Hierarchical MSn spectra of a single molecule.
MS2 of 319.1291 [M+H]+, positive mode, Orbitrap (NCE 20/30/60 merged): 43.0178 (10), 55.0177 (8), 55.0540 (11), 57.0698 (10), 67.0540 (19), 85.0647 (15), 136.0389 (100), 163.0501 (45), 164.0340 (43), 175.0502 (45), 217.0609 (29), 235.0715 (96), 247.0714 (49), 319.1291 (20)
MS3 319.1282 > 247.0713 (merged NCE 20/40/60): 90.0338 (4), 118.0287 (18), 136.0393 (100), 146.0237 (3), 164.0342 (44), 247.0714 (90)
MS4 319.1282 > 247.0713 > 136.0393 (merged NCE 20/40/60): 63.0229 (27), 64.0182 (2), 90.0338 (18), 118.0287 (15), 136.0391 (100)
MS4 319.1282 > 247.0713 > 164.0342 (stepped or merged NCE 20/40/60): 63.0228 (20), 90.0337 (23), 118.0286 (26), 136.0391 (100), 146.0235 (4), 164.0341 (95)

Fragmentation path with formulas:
C16H19N2O5+ -(C4H8O)-> C12H11N2O4+ -(C5H5NO2)-> C7H6NO2+
Formula: C16H18N2O5. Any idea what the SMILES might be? C(CN(C(=O)c1nccc2occc12)C1CCOCC1)C(=O)O.
